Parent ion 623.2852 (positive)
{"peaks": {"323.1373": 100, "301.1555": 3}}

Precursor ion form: [2M+Na]+. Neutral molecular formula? C17H20N2O3. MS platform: Bruker timsTOF Pro 2. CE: 20/40/60 eV combined. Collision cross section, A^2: 255.6.
